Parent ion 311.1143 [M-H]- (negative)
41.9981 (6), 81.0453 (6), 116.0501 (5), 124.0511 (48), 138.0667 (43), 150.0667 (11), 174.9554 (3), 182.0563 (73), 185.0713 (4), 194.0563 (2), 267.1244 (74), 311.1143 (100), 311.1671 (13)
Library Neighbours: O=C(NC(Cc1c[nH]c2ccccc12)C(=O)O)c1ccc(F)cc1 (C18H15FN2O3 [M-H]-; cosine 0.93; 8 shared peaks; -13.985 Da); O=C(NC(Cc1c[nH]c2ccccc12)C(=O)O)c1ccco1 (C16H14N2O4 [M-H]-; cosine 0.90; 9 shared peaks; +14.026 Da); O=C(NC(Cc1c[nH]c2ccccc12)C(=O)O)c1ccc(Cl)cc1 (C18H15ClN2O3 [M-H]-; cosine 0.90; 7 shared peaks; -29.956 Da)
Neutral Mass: 312.1222
Formula: C16H16N4O3
Neutral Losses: CO2 (carbon dioxide) to 267.1244
Smiles: Cc1cc(C(=O)NC(Cc2c[nH]c3ccccc23)C(=O)O)n[nH]1
Name: 3-(1H-indol-3-yl)-2-[(5-methyl-1H-pyrazol-3-yl)formamido]propanoic acid
Instrument: Orbitrap ID-X
Collision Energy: NCE 20
